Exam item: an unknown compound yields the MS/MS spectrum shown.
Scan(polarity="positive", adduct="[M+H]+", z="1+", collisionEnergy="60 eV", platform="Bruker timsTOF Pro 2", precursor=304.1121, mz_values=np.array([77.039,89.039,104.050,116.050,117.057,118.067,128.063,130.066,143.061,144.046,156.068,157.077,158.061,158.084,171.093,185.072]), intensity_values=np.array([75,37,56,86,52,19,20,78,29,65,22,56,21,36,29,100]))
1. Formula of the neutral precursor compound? C15H17N3O2S
2. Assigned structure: Cc1nn(-c2ccccc2)cc1C(=O)N1CCS(=O)CC1
